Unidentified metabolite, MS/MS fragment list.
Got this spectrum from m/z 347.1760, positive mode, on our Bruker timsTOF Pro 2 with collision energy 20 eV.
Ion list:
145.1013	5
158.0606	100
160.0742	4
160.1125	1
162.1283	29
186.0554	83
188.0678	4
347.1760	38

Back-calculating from [M+H]+, 347.1760 - 1.0073 yields a neutral mass of 346.1687 Da.
formula_candidates=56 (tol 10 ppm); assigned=C22H22N2O2; error=+1.7 ppm; rdbe=13
Identify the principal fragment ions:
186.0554 C11H8NO2+, loss of C11H15N
162.1283 C11H16N+, loss of C11H7NO2
160.0742 C10H10NO+, loss of C12H13NO
158.0606 C10H8NO+, loss of C12H15NO
145.1013 C11H13+, loss of C11H10N2O2
Likely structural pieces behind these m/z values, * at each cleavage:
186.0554 *C(=O)CN1C(=C)c2ccccc2C1=O
162.1283 *N1CCCC1c1cccc(C)c1
160.0742 *CN1C(=C)c2ccccc2C1=O
158.0606 *CN1C(=C)c2ccccc2C1=O
The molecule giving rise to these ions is C1(=O)c2ccccc2C(=C)N1CC(=O)N1CCCC1c1cccc(C)c1 (C22H22N2O2).
